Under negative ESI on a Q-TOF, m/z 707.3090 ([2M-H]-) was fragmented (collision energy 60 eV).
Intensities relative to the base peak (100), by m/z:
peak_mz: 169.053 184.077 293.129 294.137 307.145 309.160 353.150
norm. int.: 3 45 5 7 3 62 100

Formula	C20H22N2O4
Smiles	COc1ccc(-c2cncc(C(=O)N3CCC(C(=O)O)CC3C)c2)cc1
